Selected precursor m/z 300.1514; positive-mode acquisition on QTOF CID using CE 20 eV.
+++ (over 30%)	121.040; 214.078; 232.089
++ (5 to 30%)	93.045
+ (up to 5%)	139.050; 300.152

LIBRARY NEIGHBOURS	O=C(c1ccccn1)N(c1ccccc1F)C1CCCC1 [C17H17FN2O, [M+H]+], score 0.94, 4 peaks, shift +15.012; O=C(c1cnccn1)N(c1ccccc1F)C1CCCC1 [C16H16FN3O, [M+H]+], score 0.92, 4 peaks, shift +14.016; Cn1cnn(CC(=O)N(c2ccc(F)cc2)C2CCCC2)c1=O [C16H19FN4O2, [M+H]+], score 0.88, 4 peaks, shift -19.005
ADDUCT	[M+H]+
CANDIDATE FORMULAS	C17H18FN3O (+2.5 ppm), C13H24ClF2NO2 (-7.5 ppm), C11H23ClFN3O3 (+9.8 ppm); 25 CHNOPSFCl formulas within 10 ppm
FORMULA	C17H18FN3O
FRAGMENTS	232.089 C12H11FN3O+; 214.078 C12H9FN3+; 121.040 C6H5N2O+
GROUPS	amide, benzene ring, aryl fluoride
SMILES	Cc1cnc(C(=O)N(c2ccccc2F)C2CCCC2)cn1
NAME	N-cyclopentyl-N-(2-fluorophenyl)-5-methylpyrazine-2-carboxamide
